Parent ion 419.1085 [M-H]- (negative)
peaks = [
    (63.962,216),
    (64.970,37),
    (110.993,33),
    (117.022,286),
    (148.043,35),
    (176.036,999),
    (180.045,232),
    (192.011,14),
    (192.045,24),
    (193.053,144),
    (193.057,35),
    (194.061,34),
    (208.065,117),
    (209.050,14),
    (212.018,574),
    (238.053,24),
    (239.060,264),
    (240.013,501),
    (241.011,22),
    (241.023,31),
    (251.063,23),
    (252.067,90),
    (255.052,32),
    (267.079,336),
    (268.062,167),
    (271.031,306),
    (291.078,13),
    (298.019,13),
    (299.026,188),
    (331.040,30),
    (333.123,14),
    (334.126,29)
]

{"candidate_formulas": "C20H21FN2O5S (+0.6 ppm), C16H25F4O4PS (+2.5 ppm), C16H28F3O3PS2 (-2.8 ppm), C15H18F6N2O5 (+9.0 ppm), C15H26ClFO10 (-9.7 ppm); 236 CHNOPSFCl formulas within 10 ppm", "formula": "C20H21FN2O5S", "fragments": "252.067 C15H10NO3-; 176.036 C9H6NO3-; 117.022 C7H3NO-; 64.970 HO2S-; 63.962 O2S-", "groups": "ester; amide; methoxy; sulfonamide; benzene ring; aryl fluoride", "smiles": "COC(=O)c1ccc(F)c(NC(=O)c2cccc(S(=O)(=O)NC3CCCC3)c2)c1", "instrument": "Bruker timsTOF Pro 2", "collision_energy": "60 eV", "ccs": "203.0"}
